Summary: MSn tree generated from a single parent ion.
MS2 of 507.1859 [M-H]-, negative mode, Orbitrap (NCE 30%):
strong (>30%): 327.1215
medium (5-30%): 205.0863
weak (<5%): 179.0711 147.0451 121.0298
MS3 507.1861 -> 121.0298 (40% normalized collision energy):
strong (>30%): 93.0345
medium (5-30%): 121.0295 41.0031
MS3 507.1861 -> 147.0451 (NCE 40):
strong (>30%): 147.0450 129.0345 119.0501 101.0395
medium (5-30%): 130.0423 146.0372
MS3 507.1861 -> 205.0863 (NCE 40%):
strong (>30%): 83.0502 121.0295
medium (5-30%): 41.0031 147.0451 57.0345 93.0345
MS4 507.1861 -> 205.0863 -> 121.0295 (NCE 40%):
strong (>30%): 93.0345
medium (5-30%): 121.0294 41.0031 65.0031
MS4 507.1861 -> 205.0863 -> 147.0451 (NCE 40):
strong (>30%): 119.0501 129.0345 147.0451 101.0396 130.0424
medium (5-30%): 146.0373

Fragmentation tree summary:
C25H31O11- -(C18H26O9)-> C7H5O2-
C25H31O11- -(C16H24O9)-> C9H7O2-
C25H31O11- -(C13H18O8)-> C12H13O3- -(C5H8O)-> C7H5O2-
C25H31O11- -(C13H18O8)-> C12H13O3- -(C3H6O)-> C9H7O2-
formula: C25H32O11
class: Linear diarylheptanoids
smiles: O=C(CCc1ccc(O)c(O)c1)CC(CCc1ccc(O)c(O)c1)OC1OC(CO)C(O)C(O)C1O
name: Hirsutanonol5-O-glucoside
main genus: Alnus
